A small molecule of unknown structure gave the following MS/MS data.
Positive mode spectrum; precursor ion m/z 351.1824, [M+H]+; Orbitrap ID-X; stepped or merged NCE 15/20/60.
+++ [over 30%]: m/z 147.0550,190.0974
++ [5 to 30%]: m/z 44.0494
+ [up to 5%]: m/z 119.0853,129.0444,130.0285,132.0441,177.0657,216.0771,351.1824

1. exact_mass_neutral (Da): 350.1743
2. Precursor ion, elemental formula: C20H23N4O2+
3. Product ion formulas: 190.0974 C10H12N3O+; 147.0550 C8H7N2O+; 129.0444 C8H5N2+; 44.0494 C2H6N+
4. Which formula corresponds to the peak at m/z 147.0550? C8H7N2O+
5. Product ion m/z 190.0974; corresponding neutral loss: C10H11NO
6. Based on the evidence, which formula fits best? C20H22N4O2
7. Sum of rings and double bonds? 12
8. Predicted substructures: urea; benzene ring; pyrimidine
9. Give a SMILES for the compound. Cc1cccc(CCNC(=O)N(C)Cc2nc3ccccc3c(=O)[nH]2)c1
